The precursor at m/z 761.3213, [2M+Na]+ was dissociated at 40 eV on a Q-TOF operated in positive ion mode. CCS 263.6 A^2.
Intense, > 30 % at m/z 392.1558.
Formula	C18H22F3N3O2
Rdbe	8
